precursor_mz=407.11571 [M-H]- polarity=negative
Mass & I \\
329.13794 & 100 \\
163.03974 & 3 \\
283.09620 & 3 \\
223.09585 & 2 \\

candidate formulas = C19H19F3N4OS (-0.4 ppm), C21H17FN4O4 (-1.0 ppm), C11H21ClF4N8S (-1.1 ppm), C20H24O7S (-3.2 ppm), C15H22ClFN4O6 (+4.4 ppm); 99 CHNOPSFCl formulas within 5 ppm
formula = C20H24O7S
fragments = 329.13794 C19H21O5-, 283.09620 C17H15O4-, 163.03974 C9H7O3-
rdbe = 9
smiles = CCOC(Cc1ccc(OCCc2ccc(OS(C)(=O)=O)cc2)cc1)C(=O)O
name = Tesaglitazar
instrument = Orbitrap ID-X
collision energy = NCE 20
